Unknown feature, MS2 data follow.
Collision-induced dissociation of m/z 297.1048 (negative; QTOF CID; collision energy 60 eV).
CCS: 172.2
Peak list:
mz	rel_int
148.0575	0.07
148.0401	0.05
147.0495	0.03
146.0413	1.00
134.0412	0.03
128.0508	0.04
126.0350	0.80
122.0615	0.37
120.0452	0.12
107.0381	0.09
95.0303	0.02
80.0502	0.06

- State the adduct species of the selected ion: [M-H]-
- Candidate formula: C17H15FN2O2
- Can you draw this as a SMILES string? c12ccc(F)cc1[nH]cc2CC(=O)Nc1ccc(C)c(O)c1
